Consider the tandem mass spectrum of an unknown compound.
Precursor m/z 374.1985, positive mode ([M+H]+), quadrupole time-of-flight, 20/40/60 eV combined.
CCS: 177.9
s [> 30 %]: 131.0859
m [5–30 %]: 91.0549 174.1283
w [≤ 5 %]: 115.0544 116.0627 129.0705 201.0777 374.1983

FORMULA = C22H23N5O
SMILES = n1nc2n(C)c(=O)c3ccccc3n2c1CN(C)C1CCCc2ccccc21
